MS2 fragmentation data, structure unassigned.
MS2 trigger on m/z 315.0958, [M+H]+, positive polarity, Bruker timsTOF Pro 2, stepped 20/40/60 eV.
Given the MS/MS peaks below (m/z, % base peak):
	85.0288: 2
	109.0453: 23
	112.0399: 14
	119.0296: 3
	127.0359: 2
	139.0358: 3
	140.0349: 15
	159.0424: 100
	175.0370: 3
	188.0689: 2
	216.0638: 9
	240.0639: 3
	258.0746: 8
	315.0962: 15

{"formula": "C14H13F3N2O3", "smiles": "Cc1cc(OCC(=O)NCc2ccc(C(F)(F)F)cc2)no1", "name": "2-[(5-methyl-1,2-oxazol-3-yl)oxy]-N-{[4-(trifluoromethyl)phenyl]methyl}acetamide"}
